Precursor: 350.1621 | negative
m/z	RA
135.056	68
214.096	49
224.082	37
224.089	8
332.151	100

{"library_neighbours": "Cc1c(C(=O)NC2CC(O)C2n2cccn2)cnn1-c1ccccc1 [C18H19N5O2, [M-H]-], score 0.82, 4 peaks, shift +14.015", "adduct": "[M-H]-", "candidate_formulas": "C15H26FNO7 (+0.1 ppm), C19H21N5O2 (-0.4 ppm), C17H20F3N5 (+6.5 ppm), C11H22FN7O5 (+7.8 ppm); 36 CHNOPSFCl formulas within 10 ppm", "formula": "C19H21N5O2", "smiles": "Cc1c(C(=O)NC2CC(O)C2n2cccn2)cnn1Cc1ccccc1", "instrument": "Bruker timsTOF Pro 2", "collision_energy": "20 eV", "ccs": "188.8"}
